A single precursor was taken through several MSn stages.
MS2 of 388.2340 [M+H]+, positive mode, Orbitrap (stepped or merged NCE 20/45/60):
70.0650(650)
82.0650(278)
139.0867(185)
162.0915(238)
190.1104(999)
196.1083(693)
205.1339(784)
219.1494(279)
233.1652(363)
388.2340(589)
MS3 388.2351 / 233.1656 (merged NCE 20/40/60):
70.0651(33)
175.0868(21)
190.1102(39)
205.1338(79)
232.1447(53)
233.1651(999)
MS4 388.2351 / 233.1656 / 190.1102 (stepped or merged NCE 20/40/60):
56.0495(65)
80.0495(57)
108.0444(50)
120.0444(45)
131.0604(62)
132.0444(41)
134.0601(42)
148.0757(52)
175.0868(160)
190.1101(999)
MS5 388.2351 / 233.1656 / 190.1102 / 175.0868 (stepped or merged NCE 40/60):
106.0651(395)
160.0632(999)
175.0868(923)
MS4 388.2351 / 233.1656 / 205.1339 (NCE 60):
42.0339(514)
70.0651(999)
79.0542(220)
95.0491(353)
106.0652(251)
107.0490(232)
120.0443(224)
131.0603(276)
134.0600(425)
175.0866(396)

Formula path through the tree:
C20H30N5O3+, minus C6H9N3O2 gives C14H21N2O+, minus C3H7 gives C11H14N2O+, minus CH3 gives C10H11N2O+
C20H30N5O3+, minus C6H9N3O2 gives C14H21N2O+, minus C2H4 gives C12H17N2O+
Formula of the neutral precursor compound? C20H29N5O3
Ontology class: Piperazines
Inferred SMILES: COc1ccccc1N1CCN(CCCNc2cc(=O)n(C)c(=O)n2C)CC1
Compound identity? urapidil
